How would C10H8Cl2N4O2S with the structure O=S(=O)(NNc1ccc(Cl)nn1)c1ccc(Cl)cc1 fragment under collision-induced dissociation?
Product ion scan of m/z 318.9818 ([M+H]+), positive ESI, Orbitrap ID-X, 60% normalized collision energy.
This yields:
+, 0-5%: 51.023, 97.039, 102.970, 116.013, 140.033
++, 5-30%: 54.033, 64.018, 81.044, 84.959, 98.986, 113.997, 115.005, 139.005, 158.966
+++, 30-100%: 52.018, 72.983, 79.029, 87.994, 143.011, 144.019
